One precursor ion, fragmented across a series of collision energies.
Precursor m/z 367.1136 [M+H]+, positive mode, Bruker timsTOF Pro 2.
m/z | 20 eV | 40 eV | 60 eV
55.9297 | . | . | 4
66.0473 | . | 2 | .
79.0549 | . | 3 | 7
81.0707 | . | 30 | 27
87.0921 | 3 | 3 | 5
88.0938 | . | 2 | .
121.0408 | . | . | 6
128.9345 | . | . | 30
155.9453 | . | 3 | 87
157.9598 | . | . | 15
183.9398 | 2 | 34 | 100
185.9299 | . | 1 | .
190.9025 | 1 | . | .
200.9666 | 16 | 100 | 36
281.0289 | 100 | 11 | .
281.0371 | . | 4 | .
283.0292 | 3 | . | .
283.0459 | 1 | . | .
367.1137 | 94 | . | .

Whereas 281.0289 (C12H14BrN2O+) is the most intense fragment under gentle conditions, 183.9398 (C6H3BrNO+) prevails under harsh ones.
FORMULA: C16H23BrN4O
SMILES: O=C(NC1CCC(N2CCNCC2)CC1)c1ccncc1Br
